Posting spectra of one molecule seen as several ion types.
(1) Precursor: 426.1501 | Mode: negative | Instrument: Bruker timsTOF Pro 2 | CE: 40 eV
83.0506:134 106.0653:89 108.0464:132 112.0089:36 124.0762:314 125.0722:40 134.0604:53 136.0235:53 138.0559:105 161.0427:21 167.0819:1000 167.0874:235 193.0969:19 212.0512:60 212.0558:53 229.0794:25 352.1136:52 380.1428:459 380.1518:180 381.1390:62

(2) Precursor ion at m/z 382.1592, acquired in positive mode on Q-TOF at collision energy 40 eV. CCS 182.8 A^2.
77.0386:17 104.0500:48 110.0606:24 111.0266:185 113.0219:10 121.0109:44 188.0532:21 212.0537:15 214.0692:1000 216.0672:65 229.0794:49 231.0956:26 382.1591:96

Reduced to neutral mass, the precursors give 381.1519 from 426.1501 as [M+HCOO]-; 381.1519 from 382.1592 as [M+H]+.
{"formula": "C21H23N3O2S", "fragments": "from the [M+HCOO]- precursor, 380.1428 C21H22N3O2S-, 167.0819 C8H11N2O2-, 124.0762 C7H10NO-, 108.0464 C6H6NO-, 83.0506 C5H7O-", "smiles": "Cc1noc(C)c1CCC(=O)NC1CCCc2nc(-c3ccccc3)sc21", "name": "3-(3,5-dimethyl-1,2-oxazol-4-yl)-N-(2-phenyl-4,5,6,7-tetrahydro-1,3-benzothiazol-7-yl)propanamide"}
